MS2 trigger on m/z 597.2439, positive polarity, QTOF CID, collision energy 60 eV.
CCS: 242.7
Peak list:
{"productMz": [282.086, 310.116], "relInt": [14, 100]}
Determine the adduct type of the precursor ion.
[2M+Na]+
What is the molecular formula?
C15H17N3O3
Substructures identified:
amide, benzene ring, imidazole
Structure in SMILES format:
CCOc1nc2cc(C(=O)N3CCC34COC4)ccc2[nH]1
